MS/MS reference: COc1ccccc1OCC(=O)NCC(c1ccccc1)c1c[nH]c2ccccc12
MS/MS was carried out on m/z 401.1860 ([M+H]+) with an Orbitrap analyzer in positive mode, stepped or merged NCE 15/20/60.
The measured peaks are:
220.112(100)
284.128(75)
122.036(55)
103.054(36)
132.081(20)
142.065(9)
117.070(9)
125.060(8)
105.070(8)
137.060(7)
120.081(7)
205.088(7)
117.057(6)
401.187(5)
115.054(5)
118.065(5)
182.081(5)
109.065(4)
91.054(4)
204.081(4)
